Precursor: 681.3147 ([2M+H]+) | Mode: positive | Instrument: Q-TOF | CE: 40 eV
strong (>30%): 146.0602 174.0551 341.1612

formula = C18H20N4O3
smiles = O=C(CN1Cc2ccccc2C1=O)NC1CCCC1Oc1cn[nH]c1
